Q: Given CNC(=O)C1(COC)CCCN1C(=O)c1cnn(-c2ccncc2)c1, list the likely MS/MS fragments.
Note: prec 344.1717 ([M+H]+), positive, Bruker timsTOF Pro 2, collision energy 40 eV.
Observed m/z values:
m/z;Intensity %
344.1723;25
303.1440;6
268.0962;2
174.0659;12
172.0512;100
145.0640;37
145.0402;25
144.0562;11
127.0875;3
114.0918;27
105.0452;4
82.0653;2
79.0419;5
Ion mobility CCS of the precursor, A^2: 191.0
